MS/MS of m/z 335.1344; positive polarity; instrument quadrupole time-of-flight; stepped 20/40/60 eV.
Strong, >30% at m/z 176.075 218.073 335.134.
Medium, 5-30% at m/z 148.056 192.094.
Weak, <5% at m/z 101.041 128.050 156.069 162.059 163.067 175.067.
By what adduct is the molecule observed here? [M+H]+. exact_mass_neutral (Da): 334.1264. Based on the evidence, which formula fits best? C16H19FN4OS. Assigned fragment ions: 218.073 C11H9FN3O+; 192.094 C10H11FN3+; 176.075 C10H9FN2+. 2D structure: O=C(NCc1ccc(-n2ccnc2)c(F)c1)NC1CCSCC1.
